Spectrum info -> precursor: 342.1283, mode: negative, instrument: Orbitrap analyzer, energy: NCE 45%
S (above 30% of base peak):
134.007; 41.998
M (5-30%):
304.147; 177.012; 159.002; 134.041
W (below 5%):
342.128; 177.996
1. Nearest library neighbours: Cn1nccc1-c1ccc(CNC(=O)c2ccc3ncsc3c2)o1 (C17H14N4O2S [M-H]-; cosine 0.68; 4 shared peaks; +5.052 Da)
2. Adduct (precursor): [M-H]-
3. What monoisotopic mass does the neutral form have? 343.1354
4. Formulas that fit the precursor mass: C18H21N3O2S (+0.4 ppm), C9H22ClN7O5 (-4.4 ppm), C16H26NO3PS (-4.4 ppm); 31 CHNOPSFCl formulas within 5 ppm
5. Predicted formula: C18H21N3O2S
6. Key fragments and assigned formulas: 177.012 C8H5N2OS-, 159.002 C8H3N2S-, 134.007 C7H4NS-, 41.998 CNO-
7. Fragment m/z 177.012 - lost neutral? C10H15NO
8. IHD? 10
9. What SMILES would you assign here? O=C(NC1CC(=O)N(C2CCCCC2)C1)c1cnc2ccsc2c1
